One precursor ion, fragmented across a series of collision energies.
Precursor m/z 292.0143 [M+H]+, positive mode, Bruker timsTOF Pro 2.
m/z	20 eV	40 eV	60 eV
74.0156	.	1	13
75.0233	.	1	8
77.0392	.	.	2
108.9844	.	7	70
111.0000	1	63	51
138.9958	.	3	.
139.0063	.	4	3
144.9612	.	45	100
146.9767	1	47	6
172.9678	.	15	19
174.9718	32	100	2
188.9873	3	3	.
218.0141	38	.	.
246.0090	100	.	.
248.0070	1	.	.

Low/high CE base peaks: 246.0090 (C10H10Cl2NO2+) / 144.9612 (C6H3Cl2+).
Annotated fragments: 246.0090 C10H10Cl2NO2+; 218.0141 C9H10Cl2NO+; 174.9718 C7H5Cl2O+; 146.9767 C6H5Cl2+; 144.9612 C6H3Cl2+; 111.0000 C6H4Cl+; 108.9844 C6H2Cl+; 74.0156 C6H2+. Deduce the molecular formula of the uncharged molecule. C11H11Cl2NO4. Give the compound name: 2-[2-(2,4-dichlorophenoxy)acetamido]propanoic acid. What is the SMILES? CC(NC(=O)COc1ccc(Cl)cc1Cl)C(=O)O.
